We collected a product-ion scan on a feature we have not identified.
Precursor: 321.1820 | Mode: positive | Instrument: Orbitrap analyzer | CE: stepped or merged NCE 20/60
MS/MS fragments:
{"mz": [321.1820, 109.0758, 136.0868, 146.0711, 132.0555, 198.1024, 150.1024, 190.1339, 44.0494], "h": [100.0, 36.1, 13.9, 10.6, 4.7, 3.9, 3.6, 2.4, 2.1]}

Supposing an [M+H]+ ion, M works out to 321.1820 - 1.0073 = 320.1747 Da.
Candidates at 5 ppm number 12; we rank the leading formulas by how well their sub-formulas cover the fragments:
C18H20N6 -0.7 ppm, 100%
C15H21FN6O -4.3 ppm, 100%
C10H24N8O2S +1.3 ppm, 72%
Candidate C18H20N6 preferred (-0.7 ppm, RDBE 12); candidates such as C15H21FN6O achieve the same coverage only with more heteroatom kinds.
The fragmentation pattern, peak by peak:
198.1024 C12H12N3+, loss of C6H9N3
150.1024 C8H12N3+, loss of C10H9N3
146.0711 C8H8N3+, loss of C10H13N3
136.0868 C7H10N3+, loss of C11H11N3
132.0555 C7H6N3+, loss of C11H15N3
109.0758 C6H9N2+, loss of C12H12N4
Substructure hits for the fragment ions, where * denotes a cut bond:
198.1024 *CC1CN(c2cccc(C#N)n2)CC1C*
150.1024 *CN(C*)c1ncnc(C)c1C
146.0711 *CN(C*)c1cccc(C#N)n1
109.0758 *c1ncnc(C)c1C
Conclusion: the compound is Cc1ncnc(N2CC3CN(c4cccc(C#N)n4)CC3C2)c1C, formula C18H20N6.
